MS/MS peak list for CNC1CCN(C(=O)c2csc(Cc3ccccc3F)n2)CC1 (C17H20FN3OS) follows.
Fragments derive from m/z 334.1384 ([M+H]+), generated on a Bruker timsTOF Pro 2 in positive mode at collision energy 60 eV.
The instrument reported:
+ (<5%) at m/z 83.0294, 84.0814, 121.0454, 148.0565, 159.0483, 165.0178.
++ (5-30%) at m/z 141.0177, 191.0210, 192.0285, 238.0338.
+++ (>30%) at m/z 109.0456, 152.0100, 220.0236.
